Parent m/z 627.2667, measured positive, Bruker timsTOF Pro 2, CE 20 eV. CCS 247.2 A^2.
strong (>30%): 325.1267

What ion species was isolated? [2M+Na]+
State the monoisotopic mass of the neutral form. 302.1379
Give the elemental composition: C15H18N4O3
Assign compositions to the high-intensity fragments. 325.1267 C15H18N4NaO3+
